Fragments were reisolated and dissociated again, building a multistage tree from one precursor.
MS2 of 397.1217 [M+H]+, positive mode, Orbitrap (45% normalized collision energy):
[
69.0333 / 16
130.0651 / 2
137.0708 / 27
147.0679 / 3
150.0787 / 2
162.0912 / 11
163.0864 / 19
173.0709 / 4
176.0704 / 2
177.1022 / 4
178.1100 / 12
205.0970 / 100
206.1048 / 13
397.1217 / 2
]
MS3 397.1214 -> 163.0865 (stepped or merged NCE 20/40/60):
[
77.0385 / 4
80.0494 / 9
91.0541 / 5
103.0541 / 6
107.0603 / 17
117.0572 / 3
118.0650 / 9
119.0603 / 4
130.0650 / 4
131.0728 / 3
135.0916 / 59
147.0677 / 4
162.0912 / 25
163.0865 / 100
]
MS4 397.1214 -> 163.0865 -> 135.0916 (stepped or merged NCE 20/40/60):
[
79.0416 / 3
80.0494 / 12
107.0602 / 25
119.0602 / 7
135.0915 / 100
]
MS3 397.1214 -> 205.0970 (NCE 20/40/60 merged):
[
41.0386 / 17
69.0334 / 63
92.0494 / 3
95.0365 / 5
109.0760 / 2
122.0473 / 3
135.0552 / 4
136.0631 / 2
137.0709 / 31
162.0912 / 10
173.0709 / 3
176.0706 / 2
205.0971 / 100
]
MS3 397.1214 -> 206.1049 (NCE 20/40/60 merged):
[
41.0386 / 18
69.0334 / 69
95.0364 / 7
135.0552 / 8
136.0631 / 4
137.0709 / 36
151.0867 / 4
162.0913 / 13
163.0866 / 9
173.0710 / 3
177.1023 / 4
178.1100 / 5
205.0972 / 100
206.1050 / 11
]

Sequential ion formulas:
C21H21N2O4S+ -(C12H10O3S)-> C9H11N2O+ -(CO)-> C8H11N2+
C21H21N2O4S+ -(C10H8O2S)-> C11H13N2O2+
C21H21N2O4S+ -(C10H7O2S)-> C11H14N2O2+
Formula: C21H20N2O4S
Smiles: COc1cc(NS(=O)(=O)c2ccc3ccccc3c2)ccc1N1CCCC1=O
